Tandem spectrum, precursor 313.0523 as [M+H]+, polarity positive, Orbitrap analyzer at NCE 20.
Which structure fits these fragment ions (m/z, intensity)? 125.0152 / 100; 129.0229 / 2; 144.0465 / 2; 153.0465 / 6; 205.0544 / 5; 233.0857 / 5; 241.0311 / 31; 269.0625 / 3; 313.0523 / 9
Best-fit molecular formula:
C12H13ClN4O2S
Structure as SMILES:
C(C)OC(=O)Nc1nc(SCc2ccc(Cl)cc2)n[nH]1
Any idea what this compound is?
ethyl 5-[(4-chlorobenzyl)sulfanyl]-4H-1,2,4-triazol-3-ylcarbamate
